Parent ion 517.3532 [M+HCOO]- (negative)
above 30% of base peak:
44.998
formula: C30H48O4
smiles: C=C(C)C(O)C(O)CC(C)C1=C2CC(O)C3C4(C)CCC(=O)C(C)(C)C4CCC3(C)C2(C)CC1
name: Alisol G
reported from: Alisma plantago-aquatica
instrument: Orbitrap ID-X
collision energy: NCE 30
